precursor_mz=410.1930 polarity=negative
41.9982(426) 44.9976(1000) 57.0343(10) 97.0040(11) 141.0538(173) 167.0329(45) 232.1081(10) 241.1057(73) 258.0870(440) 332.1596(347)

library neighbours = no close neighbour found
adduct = [M+HCOO]-
neutral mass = 365.1951
formula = C18H27N3O5
fragments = 44.9976 CHO2-, 41.9982 CNO-
smiles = CC(C)(C)OC(=O)NCCNC(=O)NC(Cc1ccccc1)C(=O)OC
name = methyl N-({2-[(tert-butoxycarbonyl)amino]ethyl}carbamoyl)-L-phenylalaninate
instrument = Orbitrap ID-X, MSn scans merged into one pseudo-MS2
collision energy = merged NCE 15/20/40/60
